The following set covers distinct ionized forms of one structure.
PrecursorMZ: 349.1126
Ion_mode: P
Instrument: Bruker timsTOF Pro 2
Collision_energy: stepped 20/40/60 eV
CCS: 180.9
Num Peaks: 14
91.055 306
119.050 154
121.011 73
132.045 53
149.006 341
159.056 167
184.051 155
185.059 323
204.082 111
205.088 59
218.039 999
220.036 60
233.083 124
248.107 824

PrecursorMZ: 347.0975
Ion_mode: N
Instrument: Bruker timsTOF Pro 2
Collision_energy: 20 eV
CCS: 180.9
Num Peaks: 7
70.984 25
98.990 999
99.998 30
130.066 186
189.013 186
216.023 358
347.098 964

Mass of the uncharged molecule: 348.1053 from 349.1126 as [M+H]+, 348.1048 from 347.0975 as [M-H]-.
Q: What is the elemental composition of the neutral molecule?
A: C19H16N4OS
Q: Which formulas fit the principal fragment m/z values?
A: from the [M-H]- precursor, 216.023 C10H6N3OS-, 130.066 C9H8N-, 99.998 C2H2N3S-
Q: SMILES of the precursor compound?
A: c1ccc(CSc2nnc[nH]2)c(C(=O)N(C)c2cccc(C#C)c2)c1
